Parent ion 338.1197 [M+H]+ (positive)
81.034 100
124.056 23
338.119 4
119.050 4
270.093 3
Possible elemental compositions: C20H16FNO3 (+3.0 ppm), C10H22F3N3O2S2 (+5.5 ppm), C7H16ClF4N9 (-8.6 ppm); 63 CHNOPSFCl formulas within 10 ppm. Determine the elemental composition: C20H16FNO3. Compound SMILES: O=C(C1Cc2ccccc2O1)N(Cc1ccco1)c1cccc(F)c1. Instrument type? Bruker timsTOF Pro 2. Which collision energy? 20 eV. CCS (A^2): 175.4.
